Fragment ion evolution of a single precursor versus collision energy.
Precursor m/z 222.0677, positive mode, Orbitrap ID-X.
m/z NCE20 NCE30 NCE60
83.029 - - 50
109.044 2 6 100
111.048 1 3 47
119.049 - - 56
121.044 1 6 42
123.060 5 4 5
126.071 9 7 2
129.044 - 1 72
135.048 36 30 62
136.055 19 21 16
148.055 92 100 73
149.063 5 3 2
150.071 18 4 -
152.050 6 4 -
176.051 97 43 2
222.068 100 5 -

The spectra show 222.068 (C10H9FN3O2+) as the strongest signal at low energy, with 109.044 (C7H6F+) taking its place at high energy.
The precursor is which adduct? [M+H]+
What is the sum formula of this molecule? C10H8FN3O2
Please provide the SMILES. Cc1cc(F)cc(-n2cc(C(=O)O)nn2)c1
